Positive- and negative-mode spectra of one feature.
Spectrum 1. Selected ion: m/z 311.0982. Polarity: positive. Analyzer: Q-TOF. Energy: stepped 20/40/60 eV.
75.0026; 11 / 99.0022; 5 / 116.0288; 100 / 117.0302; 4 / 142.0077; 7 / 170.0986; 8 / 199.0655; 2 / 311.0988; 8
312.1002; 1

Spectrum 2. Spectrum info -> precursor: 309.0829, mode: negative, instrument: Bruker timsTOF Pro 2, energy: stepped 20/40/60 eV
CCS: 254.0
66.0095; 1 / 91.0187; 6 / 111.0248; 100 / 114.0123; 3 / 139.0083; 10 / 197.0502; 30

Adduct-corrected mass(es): 310.0909 from 311.0982 as [M+H]+; 310.0902 from 309.0829 as [M-H]-.
Question: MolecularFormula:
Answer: C13H15FN4O2S
Question: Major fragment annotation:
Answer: from the [M+H]+ precursor, 170.0986 C9H13FNO+
Question: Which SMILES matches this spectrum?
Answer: Cc1nnc(NC(=O)NCC(C)Oc2ccccc2F)s1
